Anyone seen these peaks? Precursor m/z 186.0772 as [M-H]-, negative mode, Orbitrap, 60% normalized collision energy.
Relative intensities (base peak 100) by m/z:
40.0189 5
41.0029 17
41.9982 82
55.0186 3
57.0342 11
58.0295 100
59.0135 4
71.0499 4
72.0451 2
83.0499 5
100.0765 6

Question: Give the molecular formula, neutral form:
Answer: C8H13NO4
Question: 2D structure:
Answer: CC(=O)NC(C)C(=O)CCC(=O)O
Question: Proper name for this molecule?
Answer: Alaremycin 2
